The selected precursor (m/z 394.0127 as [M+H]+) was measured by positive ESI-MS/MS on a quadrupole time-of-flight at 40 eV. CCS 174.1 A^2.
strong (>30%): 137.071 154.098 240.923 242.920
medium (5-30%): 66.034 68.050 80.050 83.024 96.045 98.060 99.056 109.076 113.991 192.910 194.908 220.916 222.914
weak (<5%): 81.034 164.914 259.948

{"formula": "C12H11BrF3N5O2", "smiles": "Cc1noc(CC2(NC(=O)c3n[nH]c(C(F)(F)F)c3Br)CC2)n1", "name": "4-bromo-N-{1-[(3-methyl-1,2,4-oxadiazol-5-yl)methyl]cyclopropyl}-5-(trifluoromethyl)-1H-pyrazole-3-carboxamide"}
